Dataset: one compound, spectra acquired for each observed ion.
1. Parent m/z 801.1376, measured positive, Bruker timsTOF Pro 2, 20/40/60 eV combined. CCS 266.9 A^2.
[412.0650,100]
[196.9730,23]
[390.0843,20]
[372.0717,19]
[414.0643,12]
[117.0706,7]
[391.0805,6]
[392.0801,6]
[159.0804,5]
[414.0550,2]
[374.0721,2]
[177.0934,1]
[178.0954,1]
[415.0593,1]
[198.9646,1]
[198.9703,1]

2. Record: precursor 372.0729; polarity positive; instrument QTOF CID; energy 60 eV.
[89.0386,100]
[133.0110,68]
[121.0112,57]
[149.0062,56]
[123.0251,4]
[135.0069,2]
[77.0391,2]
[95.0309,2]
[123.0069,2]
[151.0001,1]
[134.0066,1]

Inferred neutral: 389.0742 from 801.1376 as [2M+Na]+, 389.0762 from 372.0729 as [M+H-H2O]+
Formula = C19H19NO4S2
Fragments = from the [M+H-H2O]+ precursor, 133.0110 C8H5S+; 89.0386 C7H5+
Smiles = N(C(CCC(=O)O)Cc1ccccc1)S(=O)(=O)c1csc2ccccc12
